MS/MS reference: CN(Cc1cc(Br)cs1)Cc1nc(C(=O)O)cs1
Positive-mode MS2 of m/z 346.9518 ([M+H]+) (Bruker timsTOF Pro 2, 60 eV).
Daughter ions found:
174.9217 (100) = C5H4BrS+
96.0037 (28) = C5H4S+
94.9958 (6) = C5H3S+
68.9794 (2) = C3HS+
